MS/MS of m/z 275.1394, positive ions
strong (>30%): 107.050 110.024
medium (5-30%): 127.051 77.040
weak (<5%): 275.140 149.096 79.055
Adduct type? [M+H]+. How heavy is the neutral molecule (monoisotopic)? 274.1317. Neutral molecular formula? C15H18N2O3. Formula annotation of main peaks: 127.051 C5H7N2O2+; 110.024 C5H4NO2+; 107.050 C7H7O+; 77.040 C6H5+. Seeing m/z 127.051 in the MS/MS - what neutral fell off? C10H12O. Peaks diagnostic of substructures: 107.050 = hydroxybenzyl, 77.040 = phenyl. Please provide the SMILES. Cc1ocnc1C(=O)NC(C)CCc1ccc(O)cc1. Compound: N-[4-(4-hydroxyphenyl)butan-2-yl]-5-methyl-1,3-oxazole-4-carboxamide. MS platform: Bruker timsTOF Pro 2. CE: stepped 20/40/60 eV. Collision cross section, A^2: 157.8.
